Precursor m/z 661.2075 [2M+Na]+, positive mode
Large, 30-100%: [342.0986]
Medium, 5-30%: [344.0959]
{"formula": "C16H18ClN3O2", "instrument": "Bruker timsTOF Pro 2", "collision_energy": "20/40/60 eV combined", "ccs": "256.8"}
